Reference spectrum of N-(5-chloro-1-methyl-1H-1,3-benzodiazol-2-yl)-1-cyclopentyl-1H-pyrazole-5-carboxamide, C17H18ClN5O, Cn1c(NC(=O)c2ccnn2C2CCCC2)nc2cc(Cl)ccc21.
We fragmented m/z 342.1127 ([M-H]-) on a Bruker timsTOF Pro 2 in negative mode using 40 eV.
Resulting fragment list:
[(206.0127,100) C9H5ClN3O-; (180.0333,63) C8H7ClN3-; (67.0312,62) C3H3N2-; (342.1152,60) C17H17ClN5O-; (178.0171,36) C8H5ClN3-; (274.0495,35) C12H9ClN5O-; (108.0821,34); (176.0023,10) C8H3ClN3-; (165.0111,8); (204.0312,5); (324.1025,2) C17H15ClN5-]
Collision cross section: 186.2
